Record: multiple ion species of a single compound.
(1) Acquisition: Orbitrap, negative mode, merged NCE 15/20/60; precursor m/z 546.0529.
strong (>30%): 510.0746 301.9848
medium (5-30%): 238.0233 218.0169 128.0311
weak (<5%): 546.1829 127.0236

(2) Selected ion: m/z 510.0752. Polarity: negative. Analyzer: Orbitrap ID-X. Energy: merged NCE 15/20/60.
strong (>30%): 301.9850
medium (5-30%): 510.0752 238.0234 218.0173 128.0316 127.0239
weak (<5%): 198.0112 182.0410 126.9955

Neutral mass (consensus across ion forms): 511.0835 from 546.0529 as [M+Cl]-; 511.0825 from 510.0752 as [M-H]-
Question: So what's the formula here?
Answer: C24H21ClF3NO4S
Question: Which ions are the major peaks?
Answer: from the [M+Cl]- precursor, 510.0746 C24H20ClF3NO4S-
Question: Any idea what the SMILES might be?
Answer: CC(c1ccc(F)cc1CCCC(=O)O)N(c1cc(F)ccc1F)S(=O)(=O)c1ccc(Cl)cc1
